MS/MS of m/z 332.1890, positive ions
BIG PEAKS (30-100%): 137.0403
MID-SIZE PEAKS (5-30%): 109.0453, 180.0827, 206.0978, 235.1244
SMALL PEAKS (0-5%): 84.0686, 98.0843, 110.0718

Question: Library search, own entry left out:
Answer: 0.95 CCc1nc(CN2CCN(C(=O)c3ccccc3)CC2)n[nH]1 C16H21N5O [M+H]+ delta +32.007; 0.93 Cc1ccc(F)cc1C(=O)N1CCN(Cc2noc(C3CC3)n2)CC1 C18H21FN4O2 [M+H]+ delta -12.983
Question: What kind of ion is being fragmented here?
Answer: [M+H]+
Question: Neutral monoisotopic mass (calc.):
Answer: 331.1808
Question: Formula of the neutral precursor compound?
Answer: C17H22FN5O
Question: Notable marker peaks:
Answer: 109.0453 = fluorobenzyl
Question: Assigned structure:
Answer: CCc1nc(CN2CCN(C(=O)c3ccc(C)c(F)c3)CC2)n[nH]1
Question: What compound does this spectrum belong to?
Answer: 1-[(5-ethyl-1H-1,2,4-triazol-3-yl)methyl]-4-(3-fluoro-4-methylbenzoyl)piperazine
Question: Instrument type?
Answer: Bruker timsTOF Pro 2
Question: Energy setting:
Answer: 40 eV
Question: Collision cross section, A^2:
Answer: 186.7
